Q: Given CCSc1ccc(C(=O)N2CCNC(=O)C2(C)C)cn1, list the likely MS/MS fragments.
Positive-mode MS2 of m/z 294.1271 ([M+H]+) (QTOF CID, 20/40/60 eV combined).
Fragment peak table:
strong (>30%): 294.1283 [C14H20N3O2S+]
medium (5-30%): 266.1326 [C13H20N3OS+] 209.0753 [C10H13N2OS+] 181.0437 [C8H9N2OS+] 168.0484 [C8H10NOS+] 166.0328 [C8H8NOS+] 140.0168 [C6H6NOS+] 138.0013 [C6H4NOS+] 110.0063 [C5H4NS+]
weak (<5%): 155.0279 82.9955 78.0345 [C5H4N+]
